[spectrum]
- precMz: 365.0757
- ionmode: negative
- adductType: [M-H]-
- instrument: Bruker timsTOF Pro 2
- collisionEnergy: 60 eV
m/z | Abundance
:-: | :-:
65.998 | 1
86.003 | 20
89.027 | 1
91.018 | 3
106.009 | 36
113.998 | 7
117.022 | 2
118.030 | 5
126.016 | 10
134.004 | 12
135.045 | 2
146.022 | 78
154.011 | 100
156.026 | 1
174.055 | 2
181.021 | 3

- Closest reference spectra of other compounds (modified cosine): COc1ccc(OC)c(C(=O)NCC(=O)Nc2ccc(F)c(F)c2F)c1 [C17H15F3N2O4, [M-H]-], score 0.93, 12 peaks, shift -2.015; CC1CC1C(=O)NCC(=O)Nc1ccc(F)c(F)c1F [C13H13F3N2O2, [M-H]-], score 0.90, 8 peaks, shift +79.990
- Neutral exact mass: 366.0827
- Molecular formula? C17H13F3N2O4
- Which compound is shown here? 2-[(2,3-dihydro-1,4-benzodioxin-5-yl)formamido]-N-(2,3,4-trifluorophenyl)acetamide
- Structural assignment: O=C(CNC(=O)c1cccc2c1OCCO2)Nc1ccc(F)c(F)c1F
